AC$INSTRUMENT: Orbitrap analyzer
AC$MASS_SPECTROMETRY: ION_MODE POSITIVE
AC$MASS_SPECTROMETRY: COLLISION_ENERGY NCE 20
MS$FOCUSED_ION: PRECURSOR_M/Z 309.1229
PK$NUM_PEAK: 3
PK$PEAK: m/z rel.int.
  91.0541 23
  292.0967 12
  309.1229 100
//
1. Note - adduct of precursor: [M+H]+
2. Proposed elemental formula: C18H16N2O3
3. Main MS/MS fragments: 292.0967 C18H14NO3+, 91.0541 C7H7+
4. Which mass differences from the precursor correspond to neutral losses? H3N (ammonia) to 292.0967
5. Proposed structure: COc1cccc2cc(C(N)=O)c(=NCc3ccccc3)oc12
